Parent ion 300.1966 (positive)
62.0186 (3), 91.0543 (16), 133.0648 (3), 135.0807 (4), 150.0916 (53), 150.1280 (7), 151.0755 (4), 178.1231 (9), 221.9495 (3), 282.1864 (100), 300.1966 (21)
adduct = [M+H]+
candidate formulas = C11H27ClFN5O (+1.7 ppm), C10H27FN5O2P (+2.3 ppm), C19H25NO2 (+2.7 ppm), C9H26FN7OS (-3.5 ppm), C13H27F2NO4 (-5.0 ppm); 9 CHNOPSFCl formulas within 5 ppm
formula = C19H25NO2
class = Benzene and substituted derivatives / Phenylpropanes
name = Lopac-N-153
smiles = CC(CCc1ccccc1)NC(C)C(O)c1ccc(O)cc1
instrument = Orbitrap ID-X
collision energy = NCE 20%
